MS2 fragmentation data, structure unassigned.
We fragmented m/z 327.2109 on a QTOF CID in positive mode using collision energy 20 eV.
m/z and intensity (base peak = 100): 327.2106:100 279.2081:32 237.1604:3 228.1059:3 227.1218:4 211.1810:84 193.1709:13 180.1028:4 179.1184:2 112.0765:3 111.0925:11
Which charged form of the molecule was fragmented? [M+H]+
Exact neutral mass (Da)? 326.2028
Propose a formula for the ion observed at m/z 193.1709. C12H21N2+
Which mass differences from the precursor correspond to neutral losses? CH4S (methanethiol) to 279.2081
Composition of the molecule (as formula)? C17H30N2O2S
Calc. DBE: 4
Structure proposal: CSC(C)CC(=O)N1CCCC(C(=O)NC2CCCCC2)C1
Best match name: N-cyclohexyl-1-[3-(methylsulfanyl)butanoyl]piperidine-3-carboxamide
